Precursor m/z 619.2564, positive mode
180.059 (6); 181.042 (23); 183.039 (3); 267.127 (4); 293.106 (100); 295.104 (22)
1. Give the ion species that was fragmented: [2M+H]+
2. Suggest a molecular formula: C15H20ClN3O2
3. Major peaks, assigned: 293.106 C15H18ClN2O2+; 181.042 C10H10ClO+; 180.059 C10H11ClN+
4. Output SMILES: CC(C)c1ccc(C(=O)NC2CCN(C(N)=O)C2)cc1Cl
5. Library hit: 3-[3-chloro-4-(propan-2-yl)benzamido]pyrrolidine-1-carboxamide
6. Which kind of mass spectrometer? Bruker timsTOF Pro 2
7. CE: 60 eV
8. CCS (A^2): 240.8
